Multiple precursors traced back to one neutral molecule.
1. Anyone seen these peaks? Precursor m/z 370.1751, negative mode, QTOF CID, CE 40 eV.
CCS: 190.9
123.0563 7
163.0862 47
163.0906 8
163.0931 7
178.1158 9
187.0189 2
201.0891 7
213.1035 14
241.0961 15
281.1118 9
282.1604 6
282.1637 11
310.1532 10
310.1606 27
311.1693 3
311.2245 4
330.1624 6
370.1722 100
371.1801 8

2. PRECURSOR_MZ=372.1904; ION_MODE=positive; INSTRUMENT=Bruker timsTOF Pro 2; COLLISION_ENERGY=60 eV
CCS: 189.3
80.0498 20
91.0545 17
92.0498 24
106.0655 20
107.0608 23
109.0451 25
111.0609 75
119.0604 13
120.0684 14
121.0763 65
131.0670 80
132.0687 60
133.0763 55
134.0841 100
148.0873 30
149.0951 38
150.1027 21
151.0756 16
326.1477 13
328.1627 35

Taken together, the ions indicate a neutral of 371.1824 from 370.1751 as [M-H]-, 371.1831 from 372.1904 as [M+H]+.
What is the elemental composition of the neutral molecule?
C18H24F3N3O2
Top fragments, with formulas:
from the [M-H]- precursor, 310.1532 C16H19F3N3-; 282.1604 C17H20N3O-; 241.0961 C12H12F3N2-; 213.1035 C13H13N2O-; 163.0862 C9H11N2O-
Q: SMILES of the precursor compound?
O=C(NCc1ccnc(N2CCOCC2)c1)C1CCCC(C(F)(F)F)C1
Proposed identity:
N-{[2-(morpholin-4-yl)pyridin-4-yl]methyl}-3-(trifluoromethyl)cyclohexane-1-carboxamide
